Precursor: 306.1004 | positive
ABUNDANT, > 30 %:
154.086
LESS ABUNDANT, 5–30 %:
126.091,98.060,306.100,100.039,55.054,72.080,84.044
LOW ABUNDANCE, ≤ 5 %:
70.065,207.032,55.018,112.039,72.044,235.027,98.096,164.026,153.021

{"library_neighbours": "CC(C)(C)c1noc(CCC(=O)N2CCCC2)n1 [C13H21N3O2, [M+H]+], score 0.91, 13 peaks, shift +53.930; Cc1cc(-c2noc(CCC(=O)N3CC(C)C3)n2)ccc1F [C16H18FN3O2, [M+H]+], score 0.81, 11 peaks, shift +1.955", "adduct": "[M+H]+", "candidate_formulas": "C15H16ClN3O2 (+0.1 ppm), C14H16N3O3P (+0.6 ppm), C10H13F2N5O4 (-1.4 ppm), C12H20Cl2F3N (+2.1 ppm), C11H17FN3O4P (-3.1 ppm); 22 CHNOPSFCl formulas within 5 ppm", "formula": "C15H16ClN3O2", "smiles": "O=C(CCc1nc(-c2ccc(Cl)cc2)no1)N1CCCC1", "name": "3-(4-chlorophenyl)-5-[3-oxo-3-(1-pyrrolidinyl)propyl]-1,2,4-oxadiazole", "instrument": "Orbitrap ID-X", "collision_energy": "merged NCE 20/30/60"}
